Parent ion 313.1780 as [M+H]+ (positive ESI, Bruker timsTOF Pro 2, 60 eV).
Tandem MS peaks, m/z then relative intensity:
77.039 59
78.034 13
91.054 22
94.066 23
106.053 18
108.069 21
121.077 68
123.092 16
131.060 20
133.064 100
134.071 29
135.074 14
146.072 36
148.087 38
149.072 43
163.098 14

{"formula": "C16H20N6O", "smiles": "CCc1nnc(C)cc1C(=O)N1CCCC1c1ccc(N)nn1"}
